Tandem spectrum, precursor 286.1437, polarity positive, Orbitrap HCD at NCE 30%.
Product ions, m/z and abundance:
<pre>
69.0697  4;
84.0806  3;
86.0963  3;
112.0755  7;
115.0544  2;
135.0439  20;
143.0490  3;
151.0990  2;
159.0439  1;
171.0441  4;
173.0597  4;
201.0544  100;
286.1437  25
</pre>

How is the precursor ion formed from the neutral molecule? [M+H]+. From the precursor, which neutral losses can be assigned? C5H11N (piperidine) to 201.0544. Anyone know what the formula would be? C17H19NO3. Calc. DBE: 9. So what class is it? Alkaloids and derivatives. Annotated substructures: amide, benzene ring, piperidine. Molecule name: piperine. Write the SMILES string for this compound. O1COc2cc(C=CC=CC(=O)N3CCCCC3)ccc21. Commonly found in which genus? Piper.
